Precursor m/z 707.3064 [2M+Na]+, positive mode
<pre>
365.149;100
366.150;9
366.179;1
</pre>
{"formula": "C19H22N2O4", "instrument": "Bruker timsTOF Pro 2", "collision_energy": "60 eV", "ccs": "271.2"}
